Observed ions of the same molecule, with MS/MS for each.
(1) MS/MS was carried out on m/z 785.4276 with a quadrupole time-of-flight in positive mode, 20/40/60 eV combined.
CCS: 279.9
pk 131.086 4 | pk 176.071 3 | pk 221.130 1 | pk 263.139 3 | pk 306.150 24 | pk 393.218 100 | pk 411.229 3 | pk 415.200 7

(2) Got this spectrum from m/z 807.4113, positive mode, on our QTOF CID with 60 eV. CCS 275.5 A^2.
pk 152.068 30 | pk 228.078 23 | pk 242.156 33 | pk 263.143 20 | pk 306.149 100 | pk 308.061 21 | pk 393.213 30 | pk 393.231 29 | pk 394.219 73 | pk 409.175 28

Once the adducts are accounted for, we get 392.2102 from 785.4276 as [2M+H]+; 392.2110 from 807.4113 as [2M+Na]+.
Elemental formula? C24H28N2O3. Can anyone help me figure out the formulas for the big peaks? from the [2M+H]+ precursor, 393.218 C24H29N2O3+, 306.150 C20H20NO2+, 131.086 C10H11+. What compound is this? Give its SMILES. Cc1c(NC(=O)CC2CCCc3ccccc32)cccc1C(=O)N1CCOCC1. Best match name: N-[2-methyl-3-(morpholine-4-carbonyl)phenyl]-2-(1,2,3,4-tetrahydronaphthalen-1-yl)acetamide.
